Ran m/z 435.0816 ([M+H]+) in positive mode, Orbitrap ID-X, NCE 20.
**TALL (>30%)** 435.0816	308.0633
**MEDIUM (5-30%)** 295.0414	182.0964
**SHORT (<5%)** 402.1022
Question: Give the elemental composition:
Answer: C18H19ClN6OS2
Question: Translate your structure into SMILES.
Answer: S(Cc1nnc(SCC(=O)Nc2cccc(Cl)c2)n1C)c1nc(C)cc(C)n1
